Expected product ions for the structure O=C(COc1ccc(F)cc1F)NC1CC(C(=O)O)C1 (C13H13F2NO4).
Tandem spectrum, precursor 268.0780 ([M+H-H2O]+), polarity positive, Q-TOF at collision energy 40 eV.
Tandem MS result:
m/z 80.0491; abundance 70
m/z 84.0439; abundance 999
m/z 95.0300; abundance 36
m/z 113.0205; abundance 119
m/z 115.0348; abundance 103
m/z 139.0631; abundance 221
m/z 143.0295; abundance 92
CCS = 156.1
